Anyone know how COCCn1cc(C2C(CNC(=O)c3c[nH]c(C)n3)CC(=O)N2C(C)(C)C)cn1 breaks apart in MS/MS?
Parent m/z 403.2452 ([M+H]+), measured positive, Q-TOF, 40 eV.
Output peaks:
[
(109.040;30)
(138.067;5)
(145.077;6)
(164.083;5)
(177.103;7)
(190.098;10)
(193.098;3)
(205.098;7)
(210.125;11)
(222.125;100)
(266.188;19)
(278.187;6)
]
Collision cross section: 200.8
